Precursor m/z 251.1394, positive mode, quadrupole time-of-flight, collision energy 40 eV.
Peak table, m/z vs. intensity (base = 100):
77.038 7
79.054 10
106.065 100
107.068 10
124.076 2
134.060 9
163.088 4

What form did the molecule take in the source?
[M+H]+
Write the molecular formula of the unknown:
C13H18N2O3
Structure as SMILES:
CCc1ccnc(C(=O)N(CC(=O)O)C(C)C)c1
